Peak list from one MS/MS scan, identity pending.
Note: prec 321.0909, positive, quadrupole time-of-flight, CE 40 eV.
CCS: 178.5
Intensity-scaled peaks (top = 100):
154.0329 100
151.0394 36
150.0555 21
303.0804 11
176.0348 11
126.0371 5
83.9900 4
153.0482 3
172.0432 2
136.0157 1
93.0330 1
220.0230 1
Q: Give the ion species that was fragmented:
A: [M+H]+
Q: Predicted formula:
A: C15H16N2O4S
Q: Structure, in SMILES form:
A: COc1cc(NC(=O)c2csc(C(C)C)n2)ccc1C(=O)O
